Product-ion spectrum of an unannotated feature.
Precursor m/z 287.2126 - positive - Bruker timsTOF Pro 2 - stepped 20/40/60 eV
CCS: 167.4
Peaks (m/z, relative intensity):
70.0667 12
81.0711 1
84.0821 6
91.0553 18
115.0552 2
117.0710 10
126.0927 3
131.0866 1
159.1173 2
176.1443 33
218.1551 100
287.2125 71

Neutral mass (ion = [M+H]+): 287.2126 - 1.0073 = 286.2053 Da.
8 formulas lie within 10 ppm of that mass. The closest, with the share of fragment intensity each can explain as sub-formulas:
C15H27FN2O2 -1.2 ppm, 12%
C18H26N2O +2.8 ppm, 100%
C8H24F2N8O +4.2 ppm, 18%
C11H23FN8 +8.2 ppm, 91%
C15H30N2OS -8.9 ppm, 12%
Second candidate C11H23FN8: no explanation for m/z 126.0927. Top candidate C18H26N2O: C7H12NO+.
With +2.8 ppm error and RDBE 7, C18H26N2O fits the fragments better than the alternatives.
Going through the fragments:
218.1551 C14H20NO+, loss of C4H7N
176.1443 C12H18N+, loss of C6H9NO
126.0927 C7H12NO+, loss of C11H15N
117.0710 C9H9+, loss of C9H18N2O
91.0553 C7H7+, loss of C11H20N2O; benzyl/tropylium
84.0821 C5H10N+, loss of C13H17NO; tetrahydropyridinium (piperidine type)
70.0667 C4H8N+, loss of C14H19NO; pyrrolinium (proline/pyrrolidine immonium)
Which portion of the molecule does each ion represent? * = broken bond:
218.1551 *CC(=O)N1CCCCC1Cc1ccccc1
176.1443 *N1CCCCC1Cc1ccccc1
117.0710 *CC(*)Cc1ccccc1
91.0553 *Cc1ccccc1
Thus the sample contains 1-(2-benzylpiperidin-1-yl)-2-(pyrrolidin-2-yl)ethan-1-one (C18H26N2O), drawn as O=C(CC1CCCN1)N1CCCCC1Cc1ccccc1.
